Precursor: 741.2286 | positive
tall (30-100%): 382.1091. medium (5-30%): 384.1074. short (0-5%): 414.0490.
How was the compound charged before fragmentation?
[2M+Na]+
Which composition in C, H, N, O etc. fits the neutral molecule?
C19H21NO4S
Formula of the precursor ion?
C38H42N2NaO8S2+
Which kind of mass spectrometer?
Bruker timsTOF Pro 2
Energy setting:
stepped 20/40/60 eV
CCS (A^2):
250.9
